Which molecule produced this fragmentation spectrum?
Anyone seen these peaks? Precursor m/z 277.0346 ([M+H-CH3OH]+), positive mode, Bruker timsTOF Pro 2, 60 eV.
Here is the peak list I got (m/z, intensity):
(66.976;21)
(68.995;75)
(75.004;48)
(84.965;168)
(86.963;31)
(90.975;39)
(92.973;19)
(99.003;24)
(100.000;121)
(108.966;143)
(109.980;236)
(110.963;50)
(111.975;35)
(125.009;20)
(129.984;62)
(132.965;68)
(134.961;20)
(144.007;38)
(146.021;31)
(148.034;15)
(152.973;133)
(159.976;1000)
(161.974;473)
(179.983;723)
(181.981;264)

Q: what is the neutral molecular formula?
C12H12ClF3N2O2
Does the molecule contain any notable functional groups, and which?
amide; methoxy; pyridine; trifluoromethyl; aryl chloride
Annotated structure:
COC1(C)CC1NC(=O)c1ncc(C(F)(F)F)cc1Cl
